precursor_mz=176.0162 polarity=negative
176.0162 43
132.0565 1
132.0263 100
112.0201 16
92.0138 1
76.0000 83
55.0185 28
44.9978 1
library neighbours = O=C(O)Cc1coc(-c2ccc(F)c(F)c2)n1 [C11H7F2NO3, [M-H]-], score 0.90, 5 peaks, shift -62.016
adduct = [M-H]-
formula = C6H5F2NO3
smiles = OC(=O)Cc1coc(C(F)F)n1
instrument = Orbitrap ID-X
collision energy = NCE 15
